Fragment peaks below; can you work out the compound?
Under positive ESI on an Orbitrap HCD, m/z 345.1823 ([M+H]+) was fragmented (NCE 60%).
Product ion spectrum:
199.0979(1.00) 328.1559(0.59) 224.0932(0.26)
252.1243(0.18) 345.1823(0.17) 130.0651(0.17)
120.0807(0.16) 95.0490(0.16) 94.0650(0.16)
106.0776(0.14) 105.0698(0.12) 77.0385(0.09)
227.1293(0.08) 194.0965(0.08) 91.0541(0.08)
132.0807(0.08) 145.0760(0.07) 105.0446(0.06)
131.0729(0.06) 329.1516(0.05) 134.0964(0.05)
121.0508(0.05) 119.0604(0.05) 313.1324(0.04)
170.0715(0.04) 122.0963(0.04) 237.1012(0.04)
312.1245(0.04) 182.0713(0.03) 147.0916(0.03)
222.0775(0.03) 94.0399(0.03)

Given [M+H]+, one obtains M = 345.1823 - 1.0073 = 344.1750 Da.
My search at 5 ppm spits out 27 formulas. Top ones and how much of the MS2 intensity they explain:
C20H20N6 +0.2 ppm, 95%
C16H25FN2O5 +0.8 ppm, 86%
C13H26F2N2O6 -2.5 ppm, 54%
C17H21FN6O -3.1 ppm, 83%
With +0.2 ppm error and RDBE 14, C20H20N6 fits the fragments better than the alternatives.
Working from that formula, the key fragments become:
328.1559 C20H18N5+, loss of ammonia (H3N)
252.1243 C14H14N5+, loss of C6H7N
224.0932 C12H10N5+, loss of C8H11N
120.0807 C8H10N+, loss of C12H11N5
106.0776 C8H10+, loss of C12H11N6
105.0698 C8H9+, loss of C12H12N6
94.0650 C6H8N+, loss of C14H13N5
Rough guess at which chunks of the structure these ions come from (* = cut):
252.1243 *c1nc(Nc2ccc(C)c(C)c2)nc2c1cnn2C
224.0932 *c1nc(Nc2ccccc2)c2cnn(C)c2n1
120.0807 *Nc1ccc(C)c(C)c1
106.0776 *c1ccc(C)c(C)c1
The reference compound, c1cc(C)c(C)cc1Nc1nc(Nc2ccccc2)c2cnn(C)c2n1, has the formula C20H20N6.
